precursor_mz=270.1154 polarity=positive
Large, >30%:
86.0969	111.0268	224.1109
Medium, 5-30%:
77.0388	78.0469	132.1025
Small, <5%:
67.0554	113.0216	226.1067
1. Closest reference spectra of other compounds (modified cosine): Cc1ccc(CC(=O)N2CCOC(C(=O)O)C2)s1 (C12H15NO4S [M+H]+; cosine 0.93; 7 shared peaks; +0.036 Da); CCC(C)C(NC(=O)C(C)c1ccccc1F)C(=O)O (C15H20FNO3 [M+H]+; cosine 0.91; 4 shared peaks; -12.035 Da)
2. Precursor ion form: [M+H]+
3. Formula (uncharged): C13H19NO3S
4. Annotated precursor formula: C13H20NO3S+
5. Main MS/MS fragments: 224.1109 C12H18NOS+; 132.1025 C6H14NO2+; 111.0268 C6H7S+; 86.0969 C5H12N+; 77.0388 C6H5+
6. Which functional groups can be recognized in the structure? carboxylic acid, amide, thiophene
7. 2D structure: CCC(C)C(NC(=O)Cc1ccc(C)s1)C(=O)O
8. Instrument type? Bruker timsTOF Pro 2
9. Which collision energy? stepped 20/40/60 eV
10. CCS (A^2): 159.6
